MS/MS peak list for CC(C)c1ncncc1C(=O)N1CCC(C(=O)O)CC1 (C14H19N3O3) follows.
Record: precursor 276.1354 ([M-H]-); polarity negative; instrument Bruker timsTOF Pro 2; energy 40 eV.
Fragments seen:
93.046:97 94.043:3[C4H4N3-] 108.044:4[C6H6NO-] 121.077:100[C7H9N2-] 134.060:5[C8H8NO-] 136.076:4 146.072:2[C8H8N3-] 149.072:3[C8H9N2O-] 160.064:3[C9H8N2O-] 176.085:11 176.108:3 189.089:3 204.115:2[C11H14N3O-]
Collision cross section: 171.6
